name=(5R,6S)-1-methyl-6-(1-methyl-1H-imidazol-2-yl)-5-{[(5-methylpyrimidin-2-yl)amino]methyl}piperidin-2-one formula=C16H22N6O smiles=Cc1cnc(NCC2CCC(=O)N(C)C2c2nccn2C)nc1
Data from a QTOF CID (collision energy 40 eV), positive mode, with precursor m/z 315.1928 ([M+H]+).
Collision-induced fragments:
95.061 : 7 / 121.077 : 24
122.072 : 90 / 124.077 : 30
133.077 : 10 / 135.093 : 28
163.087 : 100 / 194.130 : 20
